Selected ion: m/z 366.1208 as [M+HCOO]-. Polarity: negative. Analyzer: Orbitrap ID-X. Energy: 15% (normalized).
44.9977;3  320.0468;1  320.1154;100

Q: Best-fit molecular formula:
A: C17H15N5O2
Q: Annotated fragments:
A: 320.1154 C17H14N5O2-
Q: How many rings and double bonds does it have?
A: 13
Q: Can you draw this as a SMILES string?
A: n1c(-c2cccn2C)noc1CNC(=O)c1ccc2[nH]ccc2c1
